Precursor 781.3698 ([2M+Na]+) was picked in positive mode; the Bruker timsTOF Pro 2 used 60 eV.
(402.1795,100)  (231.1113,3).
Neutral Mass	379.1896
Formula	C22H25N3O3
Groups	amide, benzene ring, pyrrolidine
Smiles	O=C(NCCC(=O)N1CCCC1C(=O)NC1CC1)c1ccc2ccccc2c1
